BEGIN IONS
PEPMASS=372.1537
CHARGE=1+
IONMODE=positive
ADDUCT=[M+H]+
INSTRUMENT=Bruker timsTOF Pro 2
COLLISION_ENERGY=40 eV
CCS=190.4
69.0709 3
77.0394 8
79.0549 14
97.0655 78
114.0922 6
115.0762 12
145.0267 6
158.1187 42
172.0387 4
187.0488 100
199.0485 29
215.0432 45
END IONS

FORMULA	C17H20F3N3O3
SMILES	CN(Cc1nc(-c2ccc(C(F)(F)F)cc2)no1)C1(CO)CCOCC1
